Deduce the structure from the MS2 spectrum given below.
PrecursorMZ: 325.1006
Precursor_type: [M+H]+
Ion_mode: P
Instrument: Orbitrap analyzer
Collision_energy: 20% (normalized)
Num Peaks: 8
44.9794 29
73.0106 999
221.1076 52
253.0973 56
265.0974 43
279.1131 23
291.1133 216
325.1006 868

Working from [M+H]+: M = 325.1006 - 1.0073 = 324.0933 Da.
Even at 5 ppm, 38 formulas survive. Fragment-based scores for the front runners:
C9H18FN6O2PS -0.1 ppm, 100%
C18H16N2O2S +0.2 ppm, 100%
C10H17F5N2O2S +0.7 ppm, 100%
C11H21F4O2PS -0.9 ppm, 100%
C8H14F2N8O2S +1.5 ppm, 100%
Equal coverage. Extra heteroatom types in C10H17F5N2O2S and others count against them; C18H16N2O2S stands (+0.2 ppm, RDBE 12).
Given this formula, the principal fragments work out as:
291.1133 C18H15N2O2+, loss of hydrogen sulfide (H2S)
265.0974 C16H13N2O2+, loss of C2H4S
253.0973 C15H13N2O2+, loss of C3H4S
221.1076 C15H13N2+, loss of C3H4O2S
73.0106 C3H5S+, loss of C15H12N2O2
The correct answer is 1-(2-oxo-2-phenylethyl)-3-(2-thiiranylmethyl)-1,3-dihydro-2H-benzimidazol-2-one, C18H16N2O2S, SMILES S1CC1Cn1c(=O)n(CC(=O)c2ccccc2)c2ccccc21.
Stereoisomers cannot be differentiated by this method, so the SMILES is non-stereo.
